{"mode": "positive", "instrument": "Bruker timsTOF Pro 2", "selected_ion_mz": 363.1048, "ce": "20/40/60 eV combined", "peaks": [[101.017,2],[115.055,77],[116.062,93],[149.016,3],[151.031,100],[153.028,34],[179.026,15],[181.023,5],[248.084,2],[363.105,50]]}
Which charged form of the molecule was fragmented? [M+H]+. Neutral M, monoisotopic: 362.0968. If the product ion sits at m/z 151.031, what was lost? C8H12N4OS. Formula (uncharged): C17H19ClN4OS. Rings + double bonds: 10. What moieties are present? amide; benzene ring; piperazine; aryl chloride. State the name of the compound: 1-[1-(4-chlorophenyl)cyclopropanecarbonyl]-4-(3-methyl-1,2,4-thiadiazol-5-yl)piperazine. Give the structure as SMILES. Cc1nsc(N2CCN(C(=O)C3(c4ccc(Cl)cc4)CC3)CC2)n1.
